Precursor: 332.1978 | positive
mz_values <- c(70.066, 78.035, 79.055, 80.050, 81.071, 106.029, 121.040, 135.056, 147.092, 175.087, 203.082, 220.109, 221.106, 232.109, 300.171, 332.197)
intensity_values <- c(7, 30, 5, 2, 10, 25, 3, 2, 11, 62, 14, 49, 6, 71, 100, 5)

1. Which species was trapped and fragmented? [M+H]+
2. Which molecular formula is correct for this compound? C18H25N3O3
3. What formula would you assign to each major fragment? 300.171 C17H22N3O2+; 232.109 C12H14N3O2+; 220.109 C11H14N3O2+; 175.087 C10H11N2O+; 78.035 C5H4N+
4. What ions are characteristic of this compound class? 70.066 = pyrrolinium (proline/pyrrolidine immonium)
5. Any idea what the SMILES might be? COC1(C)CCN(C(=O)c2cccc(C(=O)N3CCCC3)n2)CC1
6. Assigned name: 2-(4-methoxy-4-methylpiperidine-1-carbonyl)-6-(pyrrolidine-1-carbonyl)pyridine
7. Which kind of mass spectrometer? Bruker timsTOF Pro 2
8. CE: 20/40/60 eV combined
9. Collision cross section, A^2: 182.7
